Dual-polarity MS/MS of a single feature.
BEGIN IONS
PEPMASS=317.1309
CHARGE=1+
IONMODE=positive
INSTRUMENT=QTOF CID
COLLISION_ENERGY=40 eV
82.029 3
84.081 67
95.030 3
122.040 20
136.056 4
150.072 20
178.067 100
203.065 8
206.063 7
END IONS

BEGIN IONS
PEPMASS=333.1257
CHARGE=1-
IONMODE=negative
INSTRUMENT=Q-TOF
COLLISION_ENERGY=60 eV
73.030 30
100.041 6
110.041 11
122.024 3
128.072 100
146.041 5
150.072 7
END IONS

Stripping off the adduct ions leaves 334.1342 from 317.1309 as [M+H-H2O]+; 334.1330 from 333.1257 as [M-H]-.
{"formula": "C17H19FN2O4", "fragments": "from the [M+H-H2O]+ precursor, 206.063 C11H9FNO2+; 178.067 C10H9FNO+; 150.072 C9H9FN+; 122.040 C7H5FN+; 84.081 C5H10N+", "smiles": "CC(C(=O)O)N(C(=O)C1CCN(c2ccc(F)cc2)C1=O)C1CC1"}
